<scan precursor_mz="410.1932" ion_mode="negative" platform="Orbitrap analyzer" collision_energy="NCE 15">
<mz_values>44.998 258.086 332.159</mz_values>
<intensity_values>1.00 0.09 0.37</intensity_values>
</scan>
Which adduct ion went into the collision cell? [M+HCOO]-. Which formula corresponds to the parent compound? C18H27N3O5. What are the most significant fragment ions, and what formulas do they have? 44.998 CHO2-. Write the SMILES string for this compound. COC(=O)C(Cc1ccccc1)NC(=O)NCCNC(=O)OC(C)(C)C. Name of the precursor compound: methyl N-({2-[(tert-butoxycarbonyl)amino]ethyl}carbamoyl)-L-phenylalaninate.
